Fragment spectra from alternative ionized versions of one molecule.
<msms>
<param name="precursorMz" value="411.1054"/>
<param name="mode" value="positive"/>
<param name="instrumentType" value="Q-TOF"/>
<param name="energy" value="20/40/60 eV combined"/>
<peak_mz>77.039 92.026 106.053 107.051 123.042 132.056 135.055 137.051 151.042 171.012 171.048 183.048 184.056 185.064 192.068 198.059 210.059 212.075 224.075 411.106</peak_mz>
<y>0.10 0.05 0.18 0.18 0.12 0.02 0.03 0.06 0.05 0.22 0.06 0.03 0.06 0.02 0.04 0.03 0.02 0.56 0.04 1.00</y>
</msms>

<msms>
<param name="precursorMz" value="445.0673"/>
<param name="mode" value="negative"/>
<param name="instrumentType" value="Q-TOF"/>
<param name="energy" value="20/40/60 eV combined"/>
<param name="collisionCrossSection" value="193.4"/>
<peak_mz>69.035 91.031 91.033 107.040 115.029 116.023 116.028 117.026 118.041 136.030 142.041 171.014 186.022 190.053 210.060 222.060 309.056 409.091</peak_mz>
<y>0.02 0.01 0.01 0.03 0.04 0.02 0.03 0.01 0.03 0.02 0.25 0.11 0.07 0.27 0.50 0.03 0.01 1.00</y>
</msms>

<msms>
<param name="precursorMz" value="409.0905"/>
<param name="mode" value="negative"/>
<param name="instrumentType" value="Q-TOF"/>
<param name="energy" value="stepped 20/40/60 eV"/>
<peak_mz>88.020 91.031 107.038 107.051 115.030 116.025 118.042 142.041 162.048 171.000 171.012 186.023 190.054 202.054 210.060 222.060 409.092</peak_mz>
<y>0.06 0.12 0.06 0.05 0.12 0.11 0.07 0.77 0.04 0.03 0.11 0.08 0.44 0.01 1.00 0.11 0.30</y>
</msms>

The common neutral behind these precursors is 410.0981 from 411.1054 as [M+H]+, 410.0979 from 445.0673 as [M+Cl]-, 410.0978 from 409.0905 as [M-H]-.
1. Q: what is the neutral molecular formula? C16H16F2N6O3S
2. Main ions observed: from the [M+Cl]- precursor, 409.091 C16H15F2N6O3S-, 190.053 C8H5FN5-
3. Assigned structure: COc1ccc(S(=O)(=O)N2CC(Nc3ccc4nnc(C(F)F)n4n3)C2)cc1
4. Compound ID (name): N-[3-(difluoromethyl)-[1,2,4]triazolo[4,3-b]pyridazin-6-yl]-1-(4-methoxybenzenesulfonyl)azetidin-3-amine
